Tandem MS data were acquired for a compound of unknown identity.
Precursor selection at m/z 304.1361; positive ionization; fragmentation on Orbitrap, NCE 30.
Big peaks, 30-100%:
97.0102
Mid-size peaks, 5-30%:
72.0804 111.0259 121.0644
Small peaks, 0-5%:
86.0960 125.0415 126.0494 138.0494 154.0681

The [M+H]+ assignment implies a neutral mass of 304.1361 - 1.0073 = 303.1288 Da.
Candidate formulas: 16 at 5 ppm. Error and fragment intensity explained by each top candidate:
C7H19F2N7O2S -0.3 ppm, 24%
C12H22ClN5S +1.3 ppm, 96%
C17H21NO2S -1.6 ppm, 100%
C10H18FN7OS +3.5 ppm, 100%
C10H21N7S2 -3.8 ppm, 96%
Candidate C17H21NO2S preferred (-1.6 ppm, RDBE 8); candidates such as C10H18FN7OS achieve the same coverage only with more heteroatom kinds.
Interpreting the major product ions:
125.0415 C7H9S+, loss of C10H13NO2
121.0644 C8H9O+, loss of C9H13NOS
111.0259 C6H7S+, loss of C11H15NO2
97.0102 C5H5S+, loss of C12H17NO2
72.0804 C4H10N+, loss of C13H12O2S
Output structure CCCN(Cc1ccsc1)C(=O)C(C)Oc1ccccc1, formula C17H21NO2S.
